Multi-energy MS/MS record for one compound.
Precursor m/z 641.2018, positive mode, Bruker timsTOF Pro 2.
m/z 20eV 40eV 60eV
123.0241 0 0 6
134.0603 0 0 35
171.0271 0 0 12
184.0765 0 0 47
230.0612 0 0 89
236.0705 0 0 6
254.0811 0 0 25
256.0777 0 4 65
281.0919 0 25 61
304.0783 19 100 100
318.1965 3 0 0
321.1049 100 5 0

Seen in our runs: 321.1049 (C16H15F2N2O3+) tops the low-energy scan, 304.0783 (C16H12F2NO3+) tops the high-energy scan.
Q: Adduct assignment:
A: [2M+H]+
Q: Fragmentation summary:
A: 321.1049 C16H15F2N2O3+, 304.0783 C16H12F2NO3+, 281.0919 C16H13N2O3+, 254.0811 C15H12NO3+, 184.0765 C9H11FNO2+, 134.0603 C8H8NO+
Q: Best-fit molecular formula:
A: C16H14F2N2O3
Q: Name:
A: 3-({[3-(difluoromethoxy)phenyl]formamido}methyl)benzamide
Q: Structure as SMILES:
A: NC(=O)c1cccc(CNC(=O)c2cccc(OC(F)F)c2)c1
